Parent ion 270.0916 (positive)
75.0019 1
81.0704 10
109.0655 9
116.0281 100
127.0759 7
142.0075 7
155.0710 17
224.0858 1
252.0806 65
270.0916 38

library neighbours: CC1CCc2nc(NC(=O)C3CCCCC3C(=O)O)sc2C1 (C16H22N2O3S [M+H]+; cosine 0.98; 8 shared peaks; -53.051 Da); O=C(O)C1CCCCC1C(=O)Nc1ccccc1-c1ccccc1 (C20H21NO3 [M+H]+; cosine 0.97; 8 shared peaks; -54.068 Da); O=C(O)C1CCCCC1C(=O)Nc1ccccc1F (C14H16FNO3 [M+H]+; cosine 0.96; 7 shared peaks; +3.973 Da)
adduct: [M+H]+
formula: C11H15N3O3S
rdbe: 6
groups: carboxylic acid; amide
smiles: Cc1nnc(NC(=O)C2CCCCC2C(=O)O)s1
name: 2-[(5-methyl-1,3,4-thiadiazol-2-yl)carbamoyl]cyclohexane-1-carboxylic Acid
instrument: Bruker timsTOF Pro 2
collision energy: 20 eV
ccs: 158.8
